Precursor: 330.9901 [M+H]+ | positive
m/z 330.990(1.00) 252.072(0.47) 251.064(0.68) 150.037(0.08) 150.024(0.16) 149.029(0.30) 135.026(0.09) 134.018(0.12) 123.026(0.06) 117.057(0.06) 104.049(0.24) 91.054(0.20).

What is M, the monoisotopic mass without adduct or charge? 329.9826. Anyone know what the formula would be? C15H11BrN2S. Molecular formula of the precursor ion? C15H12BrN2S+. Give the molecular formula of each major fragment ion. 252.072 C15H12N2S+, 251.064 C15H11N2S+. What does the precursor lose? Br (a bromine radical) to 252.072, BrH (hydrogen bromide) to 251.064. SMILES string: Brc1ccc(Nc2nc(-c3ccccc3)cs2)cc1. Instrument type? Orbitrap ID-X. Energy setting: NCE 20/45/60 merged.
